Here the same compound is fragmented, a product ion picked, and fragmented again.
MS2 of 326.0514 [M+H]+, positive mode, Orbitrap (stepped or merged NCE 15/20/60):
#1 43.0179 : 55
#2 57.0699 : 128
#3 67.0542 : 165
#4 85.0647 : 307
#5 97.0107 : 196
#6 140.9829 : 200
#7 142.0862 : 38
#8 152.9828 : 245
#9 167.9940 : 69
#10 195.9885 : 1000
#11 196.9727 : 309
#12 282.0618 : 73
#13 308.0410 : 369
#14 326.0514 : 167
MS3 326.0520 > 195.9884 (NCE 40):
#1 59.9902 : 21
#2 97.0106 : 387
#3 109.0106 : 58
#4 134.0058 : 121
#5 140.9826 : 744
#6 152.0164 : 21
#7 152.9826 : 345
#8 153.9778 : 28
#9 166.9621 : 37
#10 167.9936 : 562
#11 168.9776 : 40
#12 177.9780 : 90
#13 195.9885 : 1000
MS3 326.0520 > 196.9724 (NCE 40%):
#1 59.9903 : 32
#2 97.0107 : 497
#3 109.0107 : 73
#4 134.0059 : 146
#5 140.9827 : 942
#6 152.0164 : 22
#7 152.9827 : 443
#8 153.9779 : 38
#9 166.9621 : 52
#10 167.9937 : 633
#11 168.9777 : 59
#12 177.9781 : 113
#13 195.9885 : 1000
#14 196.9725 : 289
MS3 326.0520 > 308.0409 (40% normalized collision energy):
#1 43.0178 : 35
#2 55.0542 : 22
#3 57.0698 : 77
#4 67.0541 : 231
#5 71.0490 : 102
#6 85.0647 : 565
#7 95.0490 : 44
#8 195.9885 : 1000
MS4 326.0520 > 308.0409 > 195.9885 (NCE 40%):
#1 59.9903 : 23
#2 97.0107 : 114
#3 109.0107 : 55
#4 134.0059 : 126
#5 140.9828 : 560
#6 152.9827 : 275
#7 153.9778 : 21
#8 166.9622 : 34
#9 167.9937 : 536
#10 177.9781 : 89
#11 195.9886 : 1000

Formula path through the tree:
C14H16NO4S2+ -(C6H10O3)-> C8H6NOS2+
C14H16NO4S2+ -(C6H11NO2)-> C8H5O2S2+
C14H16NO4S2+ -(H2O)-> C14H14NO3S2+ -(C6H8O2)-> C8H6NOS2+
FORMULA	C14H15NO4S2
SMILES	O=C(O)c1sc2ccsc2c1CNC(=O)C1CCCCO1
